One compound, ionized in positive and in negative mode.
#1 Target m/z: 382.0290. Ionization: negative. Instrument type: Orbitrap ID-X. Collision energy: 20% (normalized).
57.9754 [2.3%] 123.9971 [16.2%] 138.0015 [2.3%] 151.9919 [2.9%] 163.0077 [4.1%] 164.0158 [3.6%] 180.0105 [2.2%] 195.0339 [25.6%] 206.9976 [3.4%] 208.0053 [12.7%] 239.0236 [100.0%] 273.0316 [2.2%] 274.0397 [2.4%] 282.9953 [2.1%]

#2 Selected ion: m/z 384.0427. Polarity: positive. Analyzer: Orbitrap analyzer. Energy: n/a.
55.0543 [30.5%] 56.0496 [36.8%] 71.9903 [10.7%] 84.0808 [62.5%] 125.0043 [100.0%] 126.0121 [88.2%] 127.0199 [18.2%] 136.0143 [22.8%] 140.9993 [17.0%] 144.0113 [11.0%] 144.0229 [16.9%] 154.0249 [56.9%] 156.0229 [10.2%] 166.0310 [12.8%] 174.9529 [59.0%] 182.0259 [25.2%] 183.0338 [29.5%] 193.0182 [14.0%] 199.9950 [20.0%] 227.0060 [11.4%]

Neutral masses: 383.0363 from 382.0290 as [M-H]-, 383.0354 from 384.0427 as [M+H]+.
- Which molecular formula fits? C13H13N5O5S2
- List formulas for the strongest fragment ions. from the [M+H]+ precursor, 183.0338 C6H7N4OS+, 127.0199 C4H5N3S+, 126.0121 C4H4N3S+, 125.0043 C4H3N3S+, 56.0496 C3H6N+
- Tentative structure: CON=C(C(=O)NC1C(=O)N2C(C(=O)O)=CCSC12)c1csc(N)n1
- Which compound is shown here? ceftizoxime
